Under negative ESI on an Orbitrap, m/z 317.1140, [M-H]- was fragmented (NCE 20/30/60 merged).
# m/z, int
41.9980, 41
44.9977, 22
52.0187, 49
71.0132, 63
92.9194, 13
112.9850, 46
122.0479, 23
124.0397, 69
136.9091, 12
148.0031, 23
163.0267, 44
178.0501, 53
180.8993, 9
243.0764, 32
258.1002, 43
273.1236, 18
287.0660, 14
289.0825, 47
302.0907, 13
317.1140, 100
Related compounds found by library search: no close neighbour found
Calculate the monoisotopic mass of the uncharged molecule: 318.1216
Formula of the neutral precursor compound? C16H18N2O5
Annotated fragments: 289.0825 C14H13N2O5-; 273.1236 C15H17N2O3-; 258.1002 C14H14N2O3-; 243.0764 C13H11N2O3-; 178.0501 C9H8NO3-; 122.0479 C6H6N2O-; 52.0187 C3H2N-; 41.9980 CNO-
Predicted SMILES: COc1cc(C(=O)Nc2onc3c2CCC3)cc(OC)c1OC
